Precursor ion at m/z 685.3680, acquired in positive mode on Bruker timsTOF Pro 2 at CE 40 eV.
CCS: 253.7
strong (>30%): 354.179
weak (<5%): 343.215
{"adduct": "[2M+Na]+", "formula": "C18H25N3O3", "fragments": "354.179 C18H25N3NaO3+"}
